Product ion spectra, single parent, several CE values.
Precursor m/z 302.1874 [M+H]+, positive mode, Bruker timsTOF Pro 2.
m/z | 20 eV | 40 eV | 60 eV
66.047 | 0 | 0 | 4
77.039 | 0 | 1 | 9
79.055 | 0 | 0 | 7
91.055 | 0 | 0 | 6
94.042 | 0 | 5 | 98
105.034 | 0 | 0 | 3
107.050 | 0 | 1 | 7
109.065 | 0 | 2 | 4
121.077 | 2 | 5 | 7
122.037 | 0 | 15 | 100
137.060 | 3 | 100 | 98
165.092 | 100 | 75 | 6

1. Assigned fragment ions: 165.092 C10H13O2+, 137.060 C8H9O2+
2. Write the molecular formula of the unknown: C17H23N3O2
3. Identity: N-[(3-ethoxy-4-methoxyphenyl)methyl]-4,5,6,7-tetrahydro-1H-indazol-7-amine
4. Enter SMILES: CCOc1cc(CNC2CCCc3cn[nH]c32)ccc1OC
